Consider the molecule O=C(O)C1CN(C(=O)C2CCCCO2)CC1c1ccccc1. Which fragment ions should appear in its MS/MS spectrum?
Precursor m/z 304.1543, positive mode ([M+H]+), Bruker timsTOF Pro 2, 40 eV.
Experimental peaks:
small peaks (up to 5%):
132.081 [C9H10N+]
mid-size peaks (5 to 30%):
192.103 [C11H14NO2+] / 117.070 [C9H9+] / 127.054 [C10H7+]
big peaks (over 30%):
85.065 [C5H9O+] / 145.065 [C10H9O+] / 174.092 [C11H12NO+] / 129.070 [C10H9+]
Ion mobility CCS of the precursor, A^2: 171.4
